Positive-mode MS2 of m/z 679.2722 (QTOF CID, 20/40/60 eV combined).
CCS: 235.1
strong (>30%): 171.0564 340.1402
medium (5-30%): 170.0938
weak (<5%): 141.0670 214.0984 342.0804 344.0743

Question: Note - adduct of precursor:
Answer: [2M+H]+
Question: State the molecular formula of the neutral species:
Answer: C17H17N5O3
Question: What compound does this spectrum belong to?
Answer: 2-(5-methyl-1,3,4-oxadiazol-2-yl)-4-(3-phenyl-1H-pyrazole-4-carbonyl)morpholine
Question: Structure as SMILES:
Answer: Cc1nnc(C2CN(C(=O)c3c[nH]nc3-c3ccccc3)CCO2)o1
